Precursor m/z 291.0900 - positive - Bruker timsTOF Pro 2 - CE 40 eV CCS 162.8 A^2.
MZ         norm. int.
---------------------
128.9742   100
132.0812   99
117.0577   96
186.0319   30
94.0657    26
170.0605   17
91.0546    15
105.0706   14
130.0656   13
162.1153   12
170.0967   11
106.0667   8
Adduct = [M+H]+
Formula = C15H15ClN2O2
Precursor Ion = C15H16ClN2O2+
Fragments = 132.0812 C9H10N+, 128.9742 C5H2ClO2+, 117.0577 C8H7N+
Groups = amide; tertiary amine; benzene ring; furan; aryl chloride
Smiles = CN1CCN(C(=O)c2ccc(Cl)o2)c2ccccc2C1
